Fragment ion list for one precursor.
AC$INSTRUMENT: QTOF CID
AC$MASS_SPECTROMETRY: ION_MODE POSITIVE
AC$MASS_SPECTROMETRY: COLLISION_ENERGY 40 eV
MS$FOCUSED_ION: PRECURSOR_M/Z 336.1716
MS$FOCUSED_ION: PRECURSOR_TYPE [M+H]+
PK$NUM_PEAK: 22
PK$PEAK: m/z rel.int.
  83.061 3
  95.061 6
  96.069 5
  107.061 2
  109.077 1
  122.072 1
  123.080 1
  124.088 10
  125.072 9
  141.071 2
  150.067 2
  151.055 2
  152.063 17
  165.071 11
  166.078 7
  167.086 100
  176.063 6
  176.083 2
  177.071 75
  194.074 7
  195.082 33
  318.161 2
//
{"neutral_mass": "335.1634", "fragments": "195.082 C14H11O+, 177.071 C14H9+, 167.086 C13H11+", "formula": "C20H21N3O2", "rdbe": "12", "smiles": "OCC(NC(=O)C1CC1c1ccc2ccccc2c1)c1ccnn1C"}
